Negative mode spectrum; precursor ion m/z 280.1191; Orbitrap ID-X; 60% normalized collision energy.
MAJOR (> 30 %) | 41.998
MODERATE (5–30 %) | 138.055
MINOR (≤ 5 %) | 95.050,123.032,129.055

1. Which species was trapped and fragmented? [M-H]-
2. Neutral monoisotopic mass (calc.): 281.1263
3. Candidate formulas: C14H19NO5 (+0.2 ppm), C12H21F2NO2S (+1.0 ppm), C8H20N5O4P (+3.9 ppm), C11H20FNO6 (-3.9 ppm), C15H15N5O (-4.6 ppm); 9 CHNOPSFCl formulas within 5 ppm
4. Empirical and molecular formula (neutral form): C14H19NO5
5. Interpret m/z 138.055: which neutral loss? C7H10O3
6. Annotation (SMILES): Cc1cc(C(=O)NCC2(C(=O)O)CCOCC2)c(C)o1
